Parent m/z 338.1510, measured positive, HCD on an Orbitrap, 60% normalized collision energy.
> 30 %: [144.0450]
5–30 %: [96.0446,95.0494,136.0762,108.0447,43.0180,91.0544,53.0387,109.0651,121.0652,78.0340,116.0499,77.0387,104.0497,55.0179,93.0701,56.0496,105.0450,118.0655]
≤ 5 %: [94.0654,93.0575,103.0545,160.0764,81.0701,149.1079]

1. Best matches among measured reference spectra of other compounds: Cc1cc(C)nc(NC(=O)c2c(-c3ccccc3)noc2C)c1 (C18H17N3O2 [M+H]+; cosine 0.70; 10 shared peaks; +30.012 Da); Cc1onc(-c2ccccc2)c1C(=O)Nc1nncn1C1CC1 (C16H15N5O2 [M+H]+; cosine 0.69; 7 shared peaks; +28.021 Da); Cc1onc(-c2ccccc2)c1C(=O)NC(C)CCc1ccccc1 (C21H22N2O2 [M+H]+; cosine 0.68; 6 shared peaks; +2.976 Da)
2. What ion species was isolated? [M+H]+
3. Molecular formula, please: C19H19N3O3
4. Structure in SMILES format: CCC(=NNC(=O)c1c(-c2ccccc2)noc1C)c1ccc(C)o1
